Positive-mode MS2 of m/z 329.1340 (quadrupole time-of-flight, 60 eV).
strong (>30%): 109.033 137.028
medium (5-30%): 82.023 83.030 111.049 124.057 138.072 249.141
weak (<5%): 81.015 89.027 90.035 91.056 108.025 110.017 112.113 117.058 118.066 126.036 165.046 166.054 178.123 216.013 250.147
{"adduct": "[M+H]+", "candidate_formulas": "C15H21FN2O3S (+3.1 ppm), C16H14F2N6 (+5.9 ppm), C9H22FN6O2PS (+6.3 ppm); 60 CHNOPSFCl formulas within 10 ppm", "formula": "C15H21FN2O3S", "smiles": "CC1CCCN(C(=O)c2ccc(F)c(NS(C)(=O)=O)c2)CC1"}
